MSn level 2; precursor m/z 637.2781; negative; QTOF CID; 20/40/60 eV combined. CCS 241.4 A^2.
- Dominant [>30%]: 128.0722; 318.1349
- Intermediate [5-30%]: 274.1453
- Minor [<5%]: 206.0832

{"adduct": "[2M-H]-", "formula": "C17H21NO5", "fragments": "318.1349 C17H20NO5-; 274.1453 C16H20NO3-; 128.0722 C6H10NO2-", "smiles": "O=C(O)C1CCCN(C(=O)CCc2ccc3c(c2)OCCO3)C1"}
